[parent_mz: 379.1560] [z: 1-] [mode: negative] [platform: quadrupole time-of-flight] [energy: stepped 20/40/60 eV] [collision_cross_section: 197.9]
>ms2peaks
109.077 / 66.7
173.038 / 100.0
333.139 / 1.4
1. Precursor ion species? [M-H]-
2. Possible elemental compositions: C16H24N6O3S (+0.6 ppm), C11H24F4N6O2S (+4.0 ppm), C9H27ClFN8O3P (+4.3 ppm), C12H23F2N8O2P (-4.4 ppm), C14H27F3O8 (-6.6 ppm); 99 CHNOPSFCl formulas within 10 ppm
3. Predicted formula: C16H24N6O3S
4. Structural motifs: lactam, sulfonamide, imidazole, pyrazole
5. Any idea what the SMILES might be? Cc1cc(N2CCCC(NS(=O)(=O)c3c[nH]c(C(C)C)n3)C2=O)n(C)n1
